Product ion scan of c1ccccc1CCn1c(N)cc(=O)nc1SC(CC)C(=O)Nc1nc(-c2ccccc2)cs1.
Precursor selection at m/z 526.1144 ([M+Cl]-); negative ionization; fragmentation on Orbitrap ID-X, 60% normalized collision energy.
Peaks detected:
{"peak_list": [[57.975, 14], [65.998, 35], [71.991, 6], [101.006, 16], [110.035, 4], [142.007, 5], [143.028, 11], [143.061, 7], [160.022, 10], [175.033, 100], [191.994, 56], [200.028, 14], [210.034, 4], [244.053, 4], [277.046, 40], [284.060, 13]]}
